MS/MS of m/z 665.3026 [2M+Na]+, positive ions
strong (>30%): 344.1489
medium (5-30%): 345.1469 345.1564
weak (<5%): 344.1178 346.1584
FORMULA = C17H23NO5
INSTRUMENT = Bruker timsTOF Pro 2
COLLISION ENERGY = 20 eV
CCS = 270.7
